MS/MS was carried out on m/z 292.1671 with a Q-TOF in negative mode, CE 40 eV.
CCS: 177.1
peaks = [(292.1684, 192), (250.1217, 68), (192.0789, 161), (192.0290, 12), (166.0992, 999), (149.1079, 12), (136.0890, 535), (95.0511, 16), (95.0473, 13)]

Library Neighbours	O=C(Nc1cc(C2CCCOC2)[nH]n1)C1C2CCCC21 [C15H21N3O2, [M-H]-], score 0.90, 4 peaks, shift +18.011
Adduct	[M-H]-
Formula	C15H23N3O3
Name	3,5-dimethyl-N-[5-(oxan-3-yl)-1H-pyrazol-3-yl]oxolane-2-carboxamide
Smiles	CC1CC(C)C(C(=O)Nc2cc(C3CCCOC3)[nH]n2)O1
